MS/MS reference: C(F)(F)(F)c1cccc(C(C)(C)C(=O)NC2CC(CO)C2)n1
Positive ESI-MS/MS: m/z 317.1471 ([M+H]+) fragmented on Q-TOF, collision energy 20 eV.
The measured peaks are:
- 188.0692 100.0
- 215.0801 14.4
- 216.0681 6.4
- 233.0908 3.7
- 299.1381 5.6
- 317.1476 71.1
